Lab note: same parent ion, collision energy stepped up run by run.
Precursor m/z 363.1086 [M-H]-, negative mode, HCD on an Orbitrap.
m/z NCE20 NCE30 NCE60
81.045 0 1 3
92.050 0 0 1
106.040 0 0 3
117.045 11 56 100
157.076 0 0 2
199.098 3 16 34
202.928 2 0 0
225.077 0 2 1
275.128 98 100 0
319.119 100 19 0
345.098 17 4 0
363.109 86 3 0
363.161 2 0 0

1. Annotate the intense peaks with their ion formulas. 345.098 C19H13N4O3-; 319.119 C18H15N4O2-; 275.128 C17H15N4-
2. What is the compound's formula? C19H16N4O4
3. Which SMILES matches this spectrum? Cc1cc(Nc2ccccc2C(=O)O)nc(Nc2cccc(C(=O)O)c2)n1
